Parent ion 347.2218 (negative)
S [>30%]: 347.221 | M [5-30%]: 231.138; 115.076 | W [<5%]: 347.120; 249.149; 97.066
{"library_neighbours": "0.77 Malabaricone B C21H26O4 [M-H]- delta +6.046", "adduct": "[M-H]-", "candidate_formulas": "C15H33N4O3P (+0.1 ppm), C16H33ClN4O2 (-0.4 ppm), C14H29FN6O3 (+1.6 ppm), C19H34F2OS (-2.2 ppm), C21H32O4 (-2.8 ppm); 9 CHNOPSFCl formulas within 5 ppm", "formula": "C21H32O4", "class": "Lipids and lipid-like molecules > Prenol lipids > Sesquiterpenoids", "smiles": "C=C(C(=O)O)C1CC(OC(=O)CC(C)CC)C2(C)CCCC(=C)C2C1", "instrument": "Orbitrap ID-X", "collision_energy": "NCE 20"}
